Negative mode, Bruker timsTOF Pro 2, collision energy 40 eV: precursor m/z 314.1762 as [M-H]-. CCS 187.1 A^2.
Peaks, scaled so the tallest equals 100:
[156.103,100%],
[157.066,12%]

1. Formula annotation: C19H25NO3
2. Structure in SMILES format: c12cc(CC(=O)N3CCCC(CCC(=O)O)C3)ccc1CCC2
